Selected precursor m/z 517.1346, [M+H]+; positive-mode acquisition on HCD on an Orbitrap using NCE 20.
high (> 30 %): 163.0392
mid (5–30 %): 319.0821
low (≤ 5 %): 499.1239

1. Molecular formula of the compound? C25H24O12
2. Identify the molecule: Dicaffeoylquinic acid
3. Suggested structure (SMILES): O=C(C=Cc1ccc(O)c(O)c1)OC1CC(O)(C(=O)O)CC(OC(=O)C=Cc2ccc(O)c(O)c2)C1O
4. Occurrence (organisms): Ipomoea batatas, Solidago canadensis, Pyrus communis, Phagnalon rupestre and 43 more
